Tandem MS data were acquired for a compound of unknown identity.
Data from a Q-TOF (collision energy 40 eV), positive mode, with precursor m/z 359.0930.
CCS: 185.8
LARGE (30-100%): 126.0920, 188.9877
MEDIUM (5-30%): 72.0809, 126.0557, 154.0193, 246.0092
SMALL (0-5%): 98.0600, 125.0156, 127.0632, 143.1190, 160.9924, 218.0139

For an [M+H]+ ion, the uncharged species has mass 359.0930 - 1.0073 = 358.0857 Da.
Candidate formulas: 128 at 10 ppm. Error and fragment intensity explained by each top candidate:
C12H15FN6O4S -0.6 ppm, 97%
C16H20Cl2N2O3 +1.7 ppm, 100%
C15H20ClN2O4P +2.2 ppm, 100%
C9H13F3N6O6 +2.4 ppm, 100%
C15H14N6O3S +2.6 ppm, 100%
Fragments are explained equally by C16H20Cl2N2O3 and C9H13F3N6O6; identified formula C16H20Cl2N2O3 (+1.7 ppm, RDBE 7).
Annotated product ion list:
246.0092 C10H10Cl2NO2+, loss of C6H11NO
218.0139 C9H10Cl2NO+, loss of C7H11NO2
188.9877 C8H7Cl2O+, loss of C8H14N2O2
127.0632 C6H9NO2+, loss of C10H12Cl2NO
126.0920 C7H12NO+, loss of C9H9Cl2NO2
126.0557 C6H8NO2+, loss of C10H13Cl2NO
72.0809 C4H10N+, loss of C12H11Cl2NO3
It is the C16H20Cl2N2O3 compound drawn as CC(Oc1ccc(Cl)cc1Cl)C(=O)NCCC(=O)N1CCCC1.
Mirror-image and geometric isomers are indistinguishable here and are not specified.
